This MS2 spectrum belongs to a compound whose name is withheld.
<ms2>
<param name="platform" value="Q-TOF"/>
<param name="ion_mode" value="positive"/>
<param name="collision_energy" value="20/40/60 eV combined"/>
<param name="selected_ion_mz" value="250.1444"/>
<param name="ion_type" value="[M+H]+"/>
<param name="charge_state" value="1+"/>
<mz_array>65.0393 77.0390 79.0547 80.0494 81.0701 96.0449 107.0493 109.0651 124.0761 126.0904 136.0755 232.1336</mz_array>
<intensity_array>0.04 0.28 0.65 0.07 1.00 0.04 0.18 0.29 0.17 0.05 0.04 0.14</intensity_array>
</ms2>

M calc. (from [M+H]+): 250.1444 - 1.0073 = 249.1371 Da
8 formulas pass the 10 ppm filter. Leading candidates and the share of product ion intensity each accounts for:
C7H19N7OS -0.2 ppm, 83%
C14H19NO3 +2.5 ppm, 100%
C8H20N5O2P +6.7 ppm, 85%
C12H16FN5 -7.4 ppm, 94%
C7H16FN7O2 +8.7 ppm, 85%
The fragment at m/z 232.1336 argues against C12H16FN5, since only C14H19NO3 gives a fit, namely C14H18NO2+.
C14H19NO3 explains the most fragment signal, so it is taken as the formula (+2.5 ppm, 6 rings plus double bonds).
Which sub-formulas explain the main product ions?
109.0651 C7H9O+, loss of C7H11NO2
107.0493 C7H7O+, loss of C7H13NO2
81.0701 C6H9+, loss of C8H11NO3
79.0547 C6H7+, loss of C8H13NO3
77.0390 C6H5+, loss of C8H15NO3
Structural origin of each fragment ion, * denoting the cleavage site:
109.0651 *C(=O)C1(C)CC(=C)C1
107.0493 *C(=O)C1(C)CC(=C)C1
81.0701 *C1(C)CC(=C)C1
79.0547 *C1(C)CC(=C)C1
Solution: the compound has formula C14H19NO3 and SMILES C=C1CC(C)(C(=O)NC2CC2C2CC2C(=O)O)C1.
